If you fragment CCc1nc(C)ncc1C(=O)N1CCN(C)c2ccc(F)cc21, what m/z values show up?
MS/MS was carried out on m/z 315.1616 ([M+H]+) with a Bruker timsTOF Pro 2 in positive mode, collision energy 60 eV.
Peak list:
80.051 100; 82.066 17; 108.045 63; 110.061 13; 121.077 40; 124.056 16; 149.052 67; 149.070 14; 150.059 35; 151.068 41; 163.067 24; 165.083 24; 199.067 55; 201.058 16; 213.083 22; 215.061 13
Collision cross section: 171.7
